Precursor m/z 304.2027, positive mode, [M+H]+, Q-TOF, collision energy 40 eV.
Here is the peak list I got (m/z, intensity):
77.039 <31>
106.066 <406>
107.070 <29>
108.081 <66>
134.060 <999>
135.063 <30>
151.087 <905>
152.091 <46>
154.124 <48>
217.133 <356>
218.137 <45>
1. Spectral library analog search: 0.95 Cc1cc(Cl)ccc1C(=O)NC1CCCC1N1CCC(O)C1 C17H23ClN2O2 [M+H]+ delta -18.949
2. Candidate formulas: C17H25N3O2 (+2.5 ppm), C15H30NO3P (-3.0 ppm), C12H26ClN7 (+5.3 ppm), C14H29N3O2S (-8.7 ppm); 10 CHNOPSFCl formulas within 10 ppm
3. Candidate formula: C17H25N3O2
4. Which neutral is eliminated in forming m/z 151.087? C9H15NO
5. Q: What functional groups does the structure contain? amide, alcohol, tertiary amine, pyridine, pyrrolidine
6. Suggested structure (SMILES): C1(O)CCN(C2CCCC2NC(=O)c2cncc(CC)c2)C1
